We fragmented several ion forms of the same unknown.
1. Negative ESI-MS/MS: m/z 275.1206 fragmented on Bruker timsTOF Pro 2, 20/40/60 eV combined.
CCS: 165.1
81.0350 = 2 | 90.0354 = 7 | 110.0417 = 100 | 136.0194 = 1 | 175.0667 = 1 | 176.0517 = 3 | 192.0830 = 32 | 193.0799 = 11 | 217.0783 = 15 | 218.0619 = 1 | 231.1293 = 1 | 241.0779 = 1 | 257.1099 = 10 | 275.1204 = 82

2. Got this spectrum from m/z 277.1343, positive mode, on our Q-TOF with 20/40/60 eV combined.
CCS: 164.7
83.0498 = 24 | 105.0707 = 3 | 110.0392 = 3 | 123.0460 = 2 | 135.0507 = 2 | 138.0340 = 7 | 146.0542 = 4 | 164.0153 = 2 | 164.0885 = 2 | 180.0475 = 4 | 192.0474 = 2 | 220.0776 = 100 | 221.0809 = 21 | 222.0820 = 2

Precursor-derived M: 276.1279 from 275.1206 as [M-H]-; 276.1270 from 277.1343 as [M+H]+.
FORMULA: C15H17FN2O2
FRAGMENTS: from the [M+H]+ precursor, 220.0776 C12H11FNO2+, 180.0475 C9H7FNO2+, 138.0340 C10H4N+, 83.0498 C5H7O+
SMILES: CC1CC1C(=O)Nc1ccc(F)cc1C(=O)NC1CC1
